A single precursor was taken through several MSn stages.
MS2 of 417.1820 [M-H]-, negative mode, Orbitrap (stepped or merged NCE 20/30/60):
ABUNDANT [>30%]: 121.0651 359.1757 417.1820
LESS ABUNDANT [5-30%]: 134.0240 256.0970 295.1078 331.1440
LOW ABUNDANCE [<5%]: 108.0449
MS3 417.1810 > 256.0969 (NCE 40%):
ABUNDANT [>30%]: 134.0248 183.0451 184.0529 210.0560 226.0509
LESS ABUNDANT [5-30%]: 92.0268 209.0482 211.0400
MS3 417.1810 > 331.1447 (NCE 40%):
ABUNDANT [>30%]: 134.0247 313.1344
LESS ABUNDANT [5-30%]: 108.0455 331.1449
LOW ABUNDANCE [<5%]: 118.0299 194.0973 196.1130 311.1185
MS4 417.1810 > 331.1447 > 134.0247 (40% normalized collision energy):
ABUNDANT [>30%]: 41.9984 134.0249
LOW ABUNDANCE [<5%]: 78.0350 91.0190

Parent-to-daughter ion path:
C25H25N2O4- -(C4H6O2)-> C21H19N2O2- -(C14H15N)-> C7H4NO2-
Formula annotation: C25H26N2O4. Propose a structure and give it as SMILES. CCOc1ccccc1NC(=O)c1cccc(NC(=O)COc2c(C)cccc2C)c1. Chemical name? 3-{[(2,6-dimethylphenoxy)acetyl]amino}-N-(2-ethoxyphenyl)benzamide.
